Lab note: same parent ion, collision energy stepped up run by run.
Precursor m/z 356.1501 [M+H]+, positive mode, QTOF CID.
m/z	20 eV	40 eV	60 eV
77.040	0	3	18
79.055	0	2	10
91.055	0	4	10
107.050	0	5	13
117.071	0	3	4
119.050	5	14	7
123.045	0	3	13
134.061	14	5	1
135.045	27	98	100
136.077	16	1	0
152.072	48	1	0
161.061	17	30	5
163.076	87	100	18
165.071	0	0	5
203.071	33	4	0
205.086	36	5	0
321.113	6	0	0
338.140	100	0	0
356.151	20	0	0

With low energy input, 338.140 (C20H20NO4+) is the prominent product ion; with high energy input, 135.045 (C8H7O2+) is.
- Determine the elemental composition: C20H21NO5
- What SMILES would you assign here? O=C(CCc1ccc2c(c1)OCCCO2)NCc1cccc(C(=O)O)c1
